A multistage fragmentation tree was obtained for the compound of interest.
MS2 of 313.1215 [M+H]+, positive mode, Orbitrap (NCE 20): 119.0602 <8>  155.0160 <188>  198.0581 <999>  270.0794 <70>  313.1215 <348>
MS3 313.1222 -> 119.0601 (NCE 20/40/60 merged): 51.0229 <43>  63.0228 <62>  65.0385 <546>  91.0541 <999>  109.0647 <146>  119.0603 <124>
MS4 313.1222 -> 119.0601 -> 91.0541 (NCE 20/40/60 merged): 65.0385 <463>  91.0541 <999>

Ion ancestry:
C14H21N2O4S+ -(C7H14O4S)-> C7H7N2+ -(N2)-> C7H7+
What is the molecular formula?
C14H20N2O4S
Q: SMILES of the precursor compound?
Cc1ccc(S(=O)(=O)N(C)CC(=O)N2CCOCC2)cc1
